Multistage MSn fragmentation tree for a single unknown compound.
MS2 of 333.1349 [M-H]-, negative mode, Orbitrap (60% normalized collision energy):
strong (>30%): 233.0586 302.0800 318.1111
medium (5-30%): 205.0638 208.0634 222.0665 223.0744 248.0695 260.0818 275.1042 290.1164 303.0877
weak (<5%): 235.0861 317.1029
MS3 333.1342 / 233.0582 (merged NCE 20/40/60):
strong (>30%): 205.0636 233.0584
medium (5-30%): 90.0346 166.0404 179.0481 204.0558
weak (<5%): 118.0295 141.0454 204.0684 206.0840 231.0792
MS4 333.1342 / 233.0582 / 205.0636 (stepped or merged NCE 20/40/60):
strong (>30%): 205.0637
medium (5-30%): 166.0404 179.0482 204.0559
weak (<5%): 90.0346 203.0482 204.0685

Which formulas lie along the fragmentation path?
C19H17N4O2-, minus C5H10NO gives C14H7N3O-, minus CO gives C13H7N3-
{"formula": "C19H18N4O2", "class": "Phenylbenzimidazoles", "name": "pimobendan", "smiles": "COc1ccc(-c2nc3ccc(C4=NNC(=O)CC4C)cc3[nH]2)cc1"}
